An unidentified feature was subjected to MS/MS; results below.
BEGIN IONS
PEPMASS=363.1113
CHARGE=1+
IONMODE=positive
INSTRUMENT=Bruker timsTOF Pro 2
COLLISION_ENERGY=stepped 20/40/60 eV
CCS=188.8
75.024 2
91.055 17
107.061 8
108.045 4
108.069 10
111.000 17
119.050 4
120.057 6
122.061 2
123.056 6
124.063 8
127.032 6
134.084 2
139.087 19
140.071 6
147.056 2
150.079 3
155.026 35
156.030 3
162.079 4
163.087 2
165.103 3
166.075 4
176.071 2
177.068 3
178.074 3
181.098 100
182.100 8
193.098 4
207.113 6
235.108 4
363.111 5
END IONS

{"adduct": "[M+H]+", "formula": "C18H19ClN2O4", "name": "2-(3-chlorophenoxy)-N-(5-acetamido-2-methoxyphenyl)propanamide", "smiles": "c1cc(Cl)cc(OC(C)C(=O)Nc2cc(NC(C)=O)ccc2OC)c1"}
